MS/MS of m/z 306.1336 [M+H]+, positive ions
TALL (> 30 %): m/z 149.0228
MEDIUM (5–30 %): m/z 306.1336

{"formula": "C16H19NO5", "precursor_ion": "C16H20NO5+", "groups": "ester; amide; benzene ring; piperidine", "smiles": "CCOC(=O)C1CCN(C(=O)c2ccc3c(c2)OCO3)CC1", "name": "ethyl 1-(1,3-benzodioxol-5-ylcarbonyl)piperidine-4-carboxylate", "instrument": "Orbitrap ID-X", "collision_energy": "20% (normalized)"}
